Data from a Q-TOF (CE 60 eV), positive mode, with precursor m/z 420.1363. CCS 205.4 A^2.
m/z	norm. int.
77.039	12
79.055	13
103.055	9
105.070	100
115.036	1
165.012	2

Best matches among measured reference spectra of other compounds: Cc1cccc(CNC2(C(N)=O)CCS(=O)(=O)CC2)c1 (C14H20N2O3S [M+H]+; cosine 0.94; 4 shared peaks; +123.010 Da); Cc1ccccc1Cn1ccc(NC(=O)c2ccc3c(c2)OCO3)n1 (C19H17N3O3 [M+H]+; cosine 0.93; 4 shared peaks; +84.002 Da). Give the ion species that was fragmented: [M+H]+. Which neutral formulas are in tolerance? C21H20F3N3OS (+2.6 ppm), C15H29Cl2FN3O3P (-4.1 ppm), C21H26ClN3S2 (+8.0 ppm); 188 CHNOPSFCl formulas within 10 ppm. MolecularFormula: C21H20F3N3OS. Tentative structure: Cc1ccc(Cn2nc(C)c3cc(C(=O)N4CC=C(C(F)(F)F)CC4)sc32)cc1.
